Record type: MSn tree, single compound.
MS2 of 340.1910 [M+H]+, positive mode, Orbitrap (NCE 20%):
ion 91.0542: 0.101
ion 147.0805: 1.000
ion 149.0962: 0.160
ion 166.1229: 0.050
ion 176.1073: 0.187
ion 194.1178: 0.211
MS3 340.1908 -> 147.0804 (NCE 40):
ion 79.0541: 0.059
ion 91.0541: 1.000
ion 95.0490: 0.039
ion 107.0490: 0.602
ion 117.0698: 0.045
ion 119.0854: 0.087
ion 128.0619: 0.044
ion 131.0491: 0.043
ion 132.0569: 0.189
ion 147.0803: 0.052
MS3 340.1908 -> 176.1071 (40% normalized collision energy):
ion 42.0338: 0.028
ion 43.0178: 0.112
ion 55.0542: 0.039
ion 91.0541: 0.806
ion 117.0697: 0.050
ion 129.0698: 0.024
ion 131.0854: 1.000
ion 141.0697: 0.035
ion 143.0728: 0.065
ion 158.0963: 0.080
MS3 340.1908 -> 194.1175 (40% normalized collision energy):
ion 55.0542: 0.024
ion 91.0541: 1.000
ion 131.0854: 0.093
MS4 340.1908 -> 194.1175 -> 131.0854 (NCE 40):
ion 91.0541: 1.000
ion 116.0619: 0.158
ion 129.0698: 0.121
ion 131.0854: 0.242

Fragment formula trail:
C21H26NO3+ -(C11H15NO2)-> C10H11O+
C21H26NO3+ -(C10H12O2)-> C11H14NO+
C21H26NO3+ -(C10H10O)-> C11H16NO2+ -(CH5NO2)-> C10H11+
formula	C21H25NO3
smiles	CC(O)(CCc1ccccc1)C(=O)NC1CCCOc2ccccc21
